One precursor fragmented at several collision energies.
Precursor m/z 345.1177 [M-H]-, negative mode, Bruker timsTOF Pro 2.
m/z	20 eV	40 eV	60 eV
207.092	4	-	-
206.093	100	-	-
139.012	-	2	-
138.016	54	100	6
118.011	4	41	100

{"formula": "C17H16F2N4O2", "smiles": "N#Cc1cc(F)c(C(=O)NCC2CCCOC2c2ccn[nH]2)c(F)c1"}
